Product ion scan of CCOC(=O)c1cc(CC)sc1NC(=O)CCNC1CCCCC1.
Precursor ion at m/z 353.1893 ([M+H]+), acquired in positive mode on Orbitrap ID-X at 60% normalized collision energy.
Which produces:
strong [>30%]: [112.1116; 154.0317; 83.0851; 55.0539]
medium [5-30%]: [196.0424]
weak [<5%]: [70.0647; 72.0440; 178.0318]
